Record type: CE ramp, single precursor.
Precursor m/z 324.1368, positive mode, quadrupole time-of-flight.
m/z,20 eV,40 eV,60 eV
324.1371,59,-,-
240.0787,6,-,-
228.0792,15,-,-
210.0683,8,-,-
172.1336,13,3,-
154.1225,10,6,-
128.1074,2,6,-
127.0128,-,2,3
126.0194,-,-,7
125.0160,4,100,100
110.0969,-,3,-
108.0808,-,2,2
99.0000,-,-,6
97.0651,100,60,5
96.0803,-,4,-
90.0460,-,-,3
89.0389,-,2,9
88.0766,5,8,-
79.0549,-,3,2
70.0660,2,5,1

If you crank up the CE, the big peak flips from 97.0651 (C6H9O+) to 125.0160 (C7H6Cl+).
ADDUCT	[M+H]+
FRAGMENTS	228.0792 C11H15ClNO2+; 172.1336 C9H18NO2+; 125.0160 C7H6Cl+; 97.0651 C6H9O+
FORMULA	C17H22ClNO3
SMILES	C1N(C(=O)Cc2ccccc2Cl)CC(C)OC12CCOC2C
NAME	2-(2-chlorophenyl)-1-{1,7-dimethyl-2,6-dioxa-9-azaspiro[4.5]decan-9-yl}ethan-1-one
